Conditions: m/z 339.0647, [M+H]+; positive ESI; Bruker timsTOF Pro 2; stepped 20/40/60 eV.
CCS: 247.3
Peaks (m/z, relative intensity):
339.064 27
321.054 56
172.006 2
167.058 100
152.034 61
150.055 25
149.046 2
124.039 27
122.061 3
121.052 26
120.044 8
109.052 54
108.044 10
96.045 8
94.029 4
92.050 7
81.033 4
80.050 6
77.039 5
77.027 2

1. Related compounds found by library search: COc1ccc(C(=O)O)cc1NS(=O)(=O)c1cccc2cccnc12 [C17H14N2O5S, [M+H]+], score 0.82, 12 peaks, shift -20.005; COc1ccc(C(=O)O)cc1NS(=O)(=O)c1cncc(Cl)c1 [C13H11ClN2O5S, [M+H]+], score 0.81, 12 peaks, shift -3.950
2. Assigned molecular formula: C14H14N2O6S
3. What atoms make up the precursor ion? C14H15N2O6S+
4. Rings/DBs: 9
5. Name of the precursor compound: 4-methoxy-3-(6-methoxypyridine-3-sulfonamido)benzoic acid
6. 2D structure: COc1ccc(S(=O)(=O)Nc2cc(C(=O)O)ccc2OC)cn1
